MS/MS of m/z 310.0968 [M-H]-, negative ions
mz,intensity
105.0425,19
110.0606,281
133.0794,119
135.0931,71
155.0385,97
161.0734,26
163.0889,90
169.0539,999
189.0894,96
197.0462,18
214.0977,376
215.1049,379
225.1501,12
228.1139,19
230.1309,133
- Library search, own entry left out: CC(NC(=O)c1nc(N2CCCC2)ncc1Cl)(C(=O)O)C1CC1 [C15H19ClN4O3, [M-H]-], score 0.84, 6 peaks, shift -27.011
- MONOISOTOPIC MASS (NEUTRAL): 311.1037
- Candidate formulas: C14H18ClN3O3 (+1.3 ppm), C10H19FN3O5P (-1.8 ppm), C12H14FN5O4 (+3.5 ppm), C12H23ClNO4P (-4.0 ppm), C12H15ClFN7 (-6.7 ppm); 41 CHNOPSFCl formulas within 10 ppm
- Suggest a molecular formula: C14H18ClN3O3
- Fragment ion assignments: 230.1309 C13H16N3O-, 214.0977 C12H12N3O-, 155.0385 C7H8ClN2-, 110.0606 C6H8NO-
- Translate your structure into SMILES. CC(C)c1ncc(Cl)c(C(=O)NC(C)(C(=O)O)C2CC2)n1
- Which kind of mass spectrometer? Bruker timsTOF Pro 2
- Which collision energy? 40 eV
- CCS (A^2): 175.8
